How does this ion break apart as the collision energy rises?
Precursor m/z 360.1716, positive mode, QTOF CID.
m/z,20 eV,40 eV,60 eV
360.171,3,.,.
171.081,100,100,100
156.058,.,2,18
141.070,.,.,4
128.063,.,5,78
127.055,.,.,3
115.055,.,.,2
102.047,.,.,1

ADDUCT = [M+H]+
FRAGMENTS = 171.081 C12H11O+; 156.058 C9H6N3+; 128.063 C10H8+
FORMULA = C22H21N3O2
SMILES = COc1ccc2cc(CN(C)Cc3cc(=O)n4ccccc4n3)ccc2c1
